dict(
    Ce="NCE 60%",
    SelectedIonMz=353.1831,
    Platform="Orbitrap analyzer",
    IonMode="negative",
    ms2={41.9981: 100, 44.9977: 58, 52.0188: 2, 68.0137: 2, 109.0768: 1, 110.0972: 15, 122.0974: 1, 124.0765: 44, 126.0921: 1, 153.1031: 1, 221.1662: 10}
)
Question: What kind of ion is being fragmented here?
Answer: [M+HCOO]-
Question: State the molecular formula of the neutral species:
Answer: C15H24N4O3
Question: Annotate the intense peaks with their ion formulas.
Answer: 124.0765 C7H10NO-; 41.9981 CNO-
Question: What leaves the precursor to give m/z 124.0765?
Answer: C9H15N3O4
Question: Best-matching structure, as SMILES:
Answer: CC(C)(C)n1cc(CNC(=O)NCC2CCC2)c(=O)[nH]c1=O
